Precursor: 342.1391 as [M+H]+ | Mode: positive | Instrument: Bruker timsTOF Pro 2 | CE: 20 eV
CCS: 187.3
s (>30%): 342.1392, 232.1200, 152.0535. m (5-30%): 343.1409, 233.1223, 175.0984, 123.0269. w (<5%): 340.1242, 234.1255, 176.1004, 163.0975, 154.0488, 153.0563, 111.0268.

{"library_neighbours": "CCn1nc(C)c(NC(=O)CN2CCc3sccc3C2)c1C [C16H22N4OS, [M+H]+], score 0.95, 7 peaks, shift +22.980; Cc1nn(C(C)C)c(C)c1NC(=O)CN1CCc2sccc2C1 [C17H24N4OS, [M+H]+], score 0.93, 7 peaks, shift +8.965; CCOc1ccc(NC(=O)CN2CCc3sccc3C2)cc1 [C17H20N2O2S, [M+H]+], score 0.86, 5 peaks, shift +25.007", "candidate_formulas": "C17H19N5OS (+2.3 ppm), C14H23N5OS2 (-7.6 ppm), C10H21F5N3O2P (+7.8 ppm), C11H24ClN5O3S (+8.8 ppm), C16H18F3N3O2 (-9.6 ppm); 55 CHNOPSFCl formulas within 10 ppm", "formula": "C17H19N5OS", "smiles": "Cc1nn(C)c2ncc(NC(=O)CN3CCc4sccc4C3)cc12"}
